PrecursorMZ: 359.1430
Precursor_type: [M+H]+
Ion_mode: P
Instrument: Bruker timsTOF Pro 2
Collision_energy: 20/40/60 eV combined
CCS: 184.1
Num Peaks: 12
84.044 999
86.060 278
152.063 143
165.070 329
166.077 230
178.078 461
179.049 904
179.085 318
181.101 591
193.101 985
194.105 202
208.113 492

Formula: C19H22N2O3S
Smiles: O=S(=O)(N1CC=C(c2cccc3ccccc23)CC1)N1CCOCC1
